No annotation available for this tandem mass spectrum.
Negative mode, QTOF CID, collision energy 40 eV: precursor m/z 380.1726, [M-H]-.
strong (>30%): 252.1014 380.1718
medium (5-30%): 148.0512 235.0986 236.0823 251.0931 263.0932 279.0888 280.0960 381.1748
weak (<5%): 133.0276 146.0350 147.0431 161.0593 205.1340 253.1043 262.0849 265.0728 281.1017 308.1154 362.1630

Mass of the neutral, [M-H]- basis: 380.1726 + 1.0073 = 381.1799 Da
Note: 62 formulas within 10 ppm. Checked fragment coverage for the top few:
C20H23N5O3 -0.6 ppm, 92%
C12H27N7O5S +1.2 ppm, 69%
C14H24N9O2P +2.1 ppm, 70%
Consensus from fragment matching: C20H23N5O3 (-0.6 ppm error, RDBE 12).
Fragment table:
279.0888 C15H11N4O2-, loss of C5H11NO
263.0932 C15H11N4O-, loss of C5H11NO2
251.0931 C14H11N4O-, loss of C6H11NO2
235.0986 C14H11N4-, loss of C6H11NO3
148.0512 C7H6N3O-, loss of C13H16N2O2
Fragment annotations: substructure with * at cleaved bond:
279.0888 *Cc1ccccc1NC(=O)c1cnc2c(cnn2C)c1O
263.0932 *Cc1ccccc1NC(=O)c1cnc2c(cnn2C)c1*
251.0931 *c1ccccc1NC(=O)c1cnc2c(cnn2C)c1*
148.0512 *c1cnc2c(cnn2C)c1O
Final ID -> Cn1ncc2c(O)c(C(=O)Nc3ccccc3CN3CCC(O)CC3)cnc21 | C20H23N5O3
